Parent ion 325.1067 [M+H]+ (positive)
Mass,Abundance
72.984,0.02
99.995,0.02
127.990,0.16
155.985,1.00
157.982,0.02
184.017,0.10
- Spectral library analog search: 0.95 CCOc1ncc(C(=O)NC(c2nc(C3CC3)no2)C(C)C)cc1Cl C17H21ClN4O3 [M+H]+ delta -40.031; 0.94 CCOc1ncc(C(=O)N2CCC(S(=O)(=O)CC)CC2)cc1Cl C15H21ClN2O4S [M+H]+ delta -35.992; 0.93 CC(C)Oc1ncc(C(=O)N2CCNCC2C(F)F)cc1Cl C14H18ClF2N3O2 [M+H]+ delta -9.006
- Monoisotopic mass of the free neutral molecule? 324.0989
- Formulas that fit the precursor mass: C17H18F2O2S (-0.4 ppm), C14H17ClN4O3 (+1.6 ppm), C9H14F6N4O2 (-8.2 ppm); 73 CHNOPSFCl formulas within 10 ppm
- So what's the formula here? C14H17ClN4O3
- Interpreted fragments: 184.017 C8H7ClNO2+; 155.985 C6H3ClNO2+; 127.990 C5H3ClNO+
- What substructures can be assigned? amide; pyridine; aryl chloride
- Tentative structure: CCOc1ncc(C(=O)N(C)Cc2nc(CC)no2)cc1Cl
- Which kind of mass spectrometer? Bruker timsTOF Pro 2
- Collision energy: 40 eV
- CCS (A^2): 179.0
